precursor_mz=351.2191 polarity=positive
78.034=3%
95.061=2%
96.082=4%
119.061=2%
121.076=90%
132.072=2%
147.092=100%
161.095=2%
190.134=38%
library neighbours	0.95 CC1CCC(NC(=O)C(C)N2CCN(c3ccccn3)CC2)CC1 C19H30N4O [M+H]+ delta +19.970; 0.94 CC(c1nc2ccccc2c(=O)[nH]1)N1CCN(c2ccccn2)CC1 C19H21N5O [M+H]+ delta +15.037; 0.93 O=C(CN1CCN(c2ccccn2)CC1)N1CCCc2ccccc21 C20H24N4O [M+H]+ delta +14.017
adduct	[M+H]+
neutral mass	350.2107
candidate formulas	C21H26N4O (+3.3 ppm), C17H31FO6 (+3.9 ppm), C17H32ClFN2O2 (-5.2 ppm); 26 CHNOPSFCl formulas within 10 ppm
formula	C21H26N4O
smiles	CC(C(=O)N1CCCc2ccccc21)N1CCN(c2ccccn2)CC1
instrument	Bruker timsTOF Pro 2
collision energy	40 eV
ccs	187.8
